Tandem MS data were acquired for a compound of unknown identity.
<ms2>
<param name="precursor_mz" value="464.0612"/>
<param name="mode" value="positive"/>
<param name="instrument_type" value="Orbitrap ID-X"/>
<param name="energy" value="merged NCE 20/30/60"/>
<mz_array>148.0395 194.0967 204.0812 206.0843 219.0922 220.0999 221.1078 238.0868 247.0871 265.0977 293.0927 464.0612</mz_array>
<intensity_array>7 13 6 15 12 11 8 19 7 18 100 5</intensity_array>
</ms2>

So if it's [M+H]+, the molecule itself is 464.0612 - 1.0073 = 463.0539 Da.
The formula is C23H18BrN3O3 (+1.7 ppm, RDBE 16).
So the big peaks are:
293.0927 C17H13N2O3+, loss of C6H6BrN
265.0977 C16H13N2O2+, loss of C7H6BrNO
238.0868 C15H12NO2+, loss of C8H7BrN2O
220.0999 C15H12N2+, loss of C8H7BrNO3
219.0922 C15H11N2+, loss of C8H8BrNO3
206.0843 C14H10N2+, loss of C9H9BrNO3
194.0967 C14H12N+, loss of C9H7BrN2O3
These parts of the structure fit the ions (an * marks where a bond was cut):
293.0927 *C(=O)C(C#N)=Cc1cc(C)n(-c2ccc(C(=O)O)cc2)c1C
265.0977 *C(C#N)=Cc1cc(C)n(-c2ccc(C(=O)O)cc2)c1C
238.0868 *C(*)=Cc1cc(C)n(-c2ccc(C(=O)O)cc2)c1C
220.0999 *C(C#N)=Cc1cc(C)n(-c2ccc(*)cc2)c1C
So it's c1(C)c(C=C(C#N)C(=O)Nc2cccc(Br)c2)cc(C)n1-c1ccc(C(=O)O)cc1, which fits C23H18BrN3O3.
